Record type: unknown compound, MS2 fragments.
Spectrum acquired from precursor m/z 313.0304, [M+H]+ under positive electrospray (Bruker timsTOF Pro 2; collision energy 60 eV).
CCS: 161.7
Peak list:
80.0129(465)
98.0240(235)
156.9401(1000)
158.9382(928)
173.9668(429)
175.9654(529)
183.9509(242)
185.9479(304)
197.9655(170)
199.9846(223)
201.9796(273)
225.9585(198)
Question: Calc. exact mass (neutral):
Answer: 312.0222
Question: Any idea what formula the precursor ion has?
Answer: C11H14BrN4O2+
Question: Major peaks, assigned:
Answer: 173.9668 C4H5BrN3+, 156.9401 C4H2BrN2+, 80.0129 C4H2NO+
Question: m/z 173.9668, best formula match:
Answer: C4H5BrN3+
Question: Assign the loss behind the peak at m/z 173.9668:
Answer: C7H9NO2
Question: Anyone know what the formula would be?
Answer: C11H13BrN4O2
Question: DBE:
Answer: 7
Question: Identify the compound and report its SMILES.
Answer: CC(C)N1C(=O)CC(Nc2ncc(Br)cn2)C1=O
